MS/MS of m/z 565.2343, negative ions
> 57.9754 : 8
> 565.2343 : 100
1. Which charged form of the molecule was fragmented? [M+Cl]-
2. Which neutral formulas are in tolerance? C37H38OS (+1.1 ppm), C30H30N10 (-1.1 ppm), C15H37F3N8O9 (+2.5 ppm), C22H45ClFN4O3PS (+5.0 ppm); 134 CHNOPSFCl formulas within 5 ppm
3. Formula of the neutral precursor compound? C30H30N10
4. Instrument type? Orbitrap ID-X
5. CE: NCE 15%
